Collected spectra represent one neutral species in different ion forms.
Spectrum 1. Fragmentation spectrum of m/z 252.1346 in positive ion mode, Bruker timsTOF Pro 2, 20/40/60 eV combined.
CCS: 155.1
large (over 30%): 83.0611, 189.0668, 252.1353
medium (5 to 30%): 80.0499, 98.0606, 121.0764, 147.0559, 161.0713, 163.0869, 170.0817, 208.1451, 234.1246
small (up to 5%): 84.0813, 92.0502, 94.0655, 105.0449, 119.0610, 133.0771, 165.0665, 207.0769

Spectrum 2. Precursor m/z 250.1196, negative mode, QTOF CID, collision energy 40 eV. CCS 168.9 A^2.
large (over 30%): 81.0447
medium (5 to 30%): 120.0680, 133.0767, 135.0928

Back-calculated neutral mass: 251.1273 from 252.1346 as [M+H]+; 251.1269 from 250.1196 as [M-H]-.
Which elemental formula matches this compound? C12H17N3O3
Key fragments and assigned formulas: from the [M-H]- precursor, 135.0928 C8H11N2-, 133.0767 C8H9N2-, 81.0447 C4H5N2-
Putative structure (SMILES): c1cc(C2C(C(=O)O)CCC(=O)N2CC)n(C)n1
So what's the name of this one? rac-(2R,3R)-1-ethyl-2-(1-methyl-1H-pyrazol-5-yl)-6-oxopiperidine-3-carboxylic acid
